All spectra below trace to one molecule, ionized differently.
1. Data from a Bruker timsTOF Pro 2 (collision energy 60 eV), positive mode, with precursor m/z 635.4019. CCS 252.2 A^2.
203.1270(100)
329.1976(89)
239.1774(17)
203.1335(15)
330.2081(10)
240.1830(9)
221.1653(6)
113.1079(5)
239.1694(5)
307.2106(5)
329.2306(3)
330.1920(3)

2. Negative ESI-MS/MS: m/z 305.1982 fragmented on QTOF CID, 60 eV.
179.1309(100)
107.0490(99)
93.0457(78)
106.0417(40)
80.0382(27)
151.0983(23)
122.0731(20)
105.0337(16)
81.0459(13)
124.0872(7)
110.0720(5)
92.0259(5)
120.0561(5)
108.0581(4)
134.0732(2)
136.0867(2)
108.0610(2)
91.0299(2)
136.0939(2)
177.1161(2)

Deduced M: 306.2063 from 635.4019 as [2M+Na]+; 306.2055 from 305.1982 as [M-H]-.
- Proposed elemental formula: C16H26N4O2
- Assigned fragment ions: from the [M-H]- precursor, 179.1309 C9H15N4-; 107.0490 C7H7O-; 106.0417 C5H4N3-; 93.0457 C5H5N2-; 80.0382 C4H4N2-
- Inferred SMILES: CCN1CCN(C(=O)C2(O)CCCCC2)CC1c1ncc[nH]1
